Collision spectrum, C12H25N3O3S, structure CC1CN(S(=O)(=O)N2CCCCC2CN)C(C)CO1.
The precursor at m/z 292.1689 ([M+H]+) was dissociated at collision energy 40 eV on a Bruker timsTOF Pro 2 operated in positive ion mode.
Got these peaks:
# m/z|height
79.0539|24
81.0450|30
84.0808|1000
96.0810|349
98.0966|102
112.0763|23
113.1075|21
116.1073|754
124.0192|37
177.0699|738
179.0657|44
CCS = 167.5
